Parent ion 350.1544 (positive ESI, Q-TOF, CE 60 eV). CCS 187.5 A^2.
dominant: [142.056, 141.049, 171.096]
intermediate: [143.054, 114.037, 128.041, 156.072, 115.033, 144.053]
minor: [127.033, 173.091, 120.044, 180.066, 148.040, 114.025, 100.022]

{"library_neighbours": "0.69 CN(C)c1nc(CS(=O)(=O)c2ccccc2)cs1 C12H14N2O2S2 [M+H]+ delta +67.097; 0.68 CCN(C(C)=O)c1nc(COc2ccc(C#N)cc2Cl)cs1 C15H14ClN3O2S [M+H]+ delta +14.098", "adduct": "[M+H]+", "formula": "C17H23N3O3S", "fragments": "171.096 C8H15N2S+; 142.056 C6H10N2S+; 141.049 C6H9N2S+", "rdbe": "8", "smiles": "CCC(C)c1csc(N(C)C(=O)c2[nH]c(C)c(C(=O)OC)c2C)n1"}
